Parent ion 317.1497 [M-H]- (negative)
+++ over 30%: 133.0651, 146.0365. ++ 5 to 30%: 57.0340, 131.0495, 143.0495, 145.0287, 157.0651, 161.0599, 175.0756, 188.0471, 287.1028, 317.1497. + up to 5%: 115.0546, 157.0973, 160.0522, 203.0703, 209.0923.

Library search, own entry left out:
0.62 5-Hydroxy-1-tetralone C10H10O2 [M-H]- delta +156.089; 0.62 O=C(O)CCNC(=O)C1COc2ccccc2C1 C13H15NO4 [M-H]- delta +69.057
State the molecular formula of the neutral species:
C17H22N2O4
Can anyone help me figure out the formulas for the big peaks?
146.0365 C9H6O2-, 145.0287 C9H5O2-, 133.0651 C9H9O-
Suggested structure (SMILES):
c1cccc(OC)c1C1C(C(C)=O)=C(O)C(=O)N1CCN(C)C
Which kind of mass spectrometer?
Orbitrap ID-X
Collision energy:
45% (normalized)
